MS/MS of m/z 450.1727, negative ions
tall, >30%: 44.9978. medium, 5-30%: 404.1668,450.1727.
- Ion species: [M+HCOO]-
- Neutral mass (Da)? 405.1752
- Deduce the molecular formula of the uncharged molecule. C22H25F2NO4
- What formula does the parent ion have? C23H26F2NO6-
- Identify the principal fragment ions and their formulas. 404.1668 C22H24F2NO4-
- Into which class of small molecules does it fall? Organoheterocyclic compounds > Benzopyrans > 1-benzopyrans
- Functional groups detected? alcohol; secondary amine; benzene ring; aryl fluoride
- Deduced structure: OC(CNCC(O)C1CCc2cc(F)ccc2O1)C1CCc2cc(F)ccc2O1
- Compound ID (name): Levonebivolol
- Instrument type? Orbitrap ID-X
- CE: merged NCE 15/20/60
